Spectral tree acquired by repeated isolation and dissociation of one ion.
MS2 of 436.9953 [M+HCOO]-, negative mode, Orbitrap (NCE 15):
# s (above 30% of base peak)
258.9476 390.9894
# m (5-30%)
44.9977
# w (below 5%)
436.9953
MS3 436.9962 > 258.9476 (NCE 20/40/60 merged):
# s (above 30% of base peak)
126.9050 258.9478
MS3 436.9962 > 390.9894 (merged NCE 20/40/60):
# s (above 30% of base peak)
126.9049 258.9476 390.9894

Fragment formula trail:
C12H14IN4O6- -(CH2O2)-> C11H12IN4O4-
Molecular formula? C11H13IN4O4
How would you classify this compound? Nucleosides, nucleotides, and analogues > Pyrrolopyrimidine nucleosides and nucleotides
SMILES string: Nc1ncnc2c1c(I)cn2C1OC(CO)C(O)C1O
Compound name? 5-Iodotubercidin
